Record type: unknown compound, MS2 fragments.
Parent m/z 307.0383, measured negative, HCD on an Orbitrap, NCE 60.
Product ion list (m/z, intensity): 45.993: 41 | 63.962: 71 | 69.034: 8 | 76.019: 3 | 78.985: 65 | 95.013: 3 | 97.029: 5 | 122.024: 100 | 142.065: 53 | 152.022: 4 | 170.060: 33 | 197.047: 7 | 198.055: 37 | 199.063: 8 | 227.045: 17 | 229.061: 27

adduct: [M-H]-
neutral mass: 308.0467
precursor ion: C13H11N2O5S-
fragments: 198.055 C12H8NO2-; 122.024 C6H4NO2-; 78.985 CH3O2S-; 63.962 O2S-; 45.993 NO2-
formula: C13H12N2O5S
rdbe: 9
class: Benzenoids > Benzene and substituted derivatives > Diphenylethers
groups: aniline nitrogen, nitro, sulfonamide, benzene ring
smiles: CS(=O)(=O)Nc1ccc([N+](=O)[O-])cc1Oc1ccccc1
name: nimesulide
